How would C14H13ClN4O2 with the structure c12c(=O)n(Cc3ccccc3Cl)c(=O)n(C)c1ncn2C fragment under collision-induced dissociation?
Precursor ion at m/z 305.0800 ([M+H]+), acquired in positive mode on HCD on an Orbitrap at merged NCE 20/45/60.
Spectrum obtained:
{"msms": [[42.034,5],[69.044,4],[79.041,3],[83.060,3],[96.044,3],[110.071,8],[125.015,69],[138.066,40],[193.072,20],[305.080,100]]}
